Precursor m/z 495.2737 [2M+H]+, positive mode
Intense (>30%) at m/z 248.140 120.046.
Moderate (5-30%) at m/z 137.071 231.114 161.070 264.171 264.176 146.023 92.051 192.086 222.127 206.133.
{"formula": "C13H17N3O2", "precursor_ion": "C26H35N6O4+", "smiles": "NC(=O)c1ccccc1NC(=O)CC1(N)CCC1", "instrument": "Bruker timsTOF Pro 2", "collision_energy": "20/40/60 eV combined", "ccs": "225.8"}
